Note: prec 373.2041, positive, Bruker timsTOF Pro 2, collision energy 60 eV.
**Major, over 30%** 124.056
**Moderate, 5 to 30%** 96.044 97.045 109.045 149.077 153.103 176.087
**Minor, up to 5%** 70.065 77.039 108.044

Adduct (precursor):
[M+H]+
Give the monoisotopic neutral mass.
372.1962
Identify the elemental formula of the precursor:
C20H26FN4O2+
Fragment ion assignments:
176.087 C11H11FN+; 124.056 C7H7FN+; 97.045 C6H6F+
Any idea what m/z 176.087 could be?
C11H11FN+
Fragment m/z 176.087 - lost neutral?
C9H15N3O2
Diagnostic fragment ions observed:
109.045 = fluorobenzyl, 77.039 = phenyl, 70.065 = pyrrolinium (proline/pyrrolidine immonium)
Anyone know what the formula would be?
C20H25FN4O2
Compute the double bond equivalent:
10
What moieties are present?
amide; tertiary amine; benzene ring; pyridine; pyrrolidine; aryl fluoride
Which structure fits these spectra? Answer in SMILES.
CN(C)Cc1cc(OC2CCN(C(C(N)=O)c3ccc(F)cc3)C2)ccn1
